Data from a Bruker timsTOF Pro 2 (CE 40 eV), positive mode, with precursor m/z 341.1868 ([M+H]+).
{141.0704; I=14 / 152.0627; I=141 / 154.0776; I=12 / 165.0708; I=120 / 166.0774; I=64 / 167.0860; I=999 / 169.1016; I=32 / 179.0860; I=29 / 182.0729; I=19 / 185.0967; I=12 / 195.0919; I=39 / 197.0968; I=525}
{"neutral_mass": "340.1787", "candidate_formulas": "C11H26FN6O3P (+2.1 ppm), C20H24N2O3 (+2.4 ppm), C14H25N6O2P (+5.5 ppm), C17H25F5O (-8.9 ppm); 41 CHNOPSFCl formulas within 10 ppm", "formula": "C20H24N2O3", "fragments": "197.0968 C14H13O+; 167.0860 C13H11+; 152.0627 C12H8+", "smiles": "NC(=O)C1CC(OC)CN1Cc1ccc(-c2ccccc2)cc1OC"}
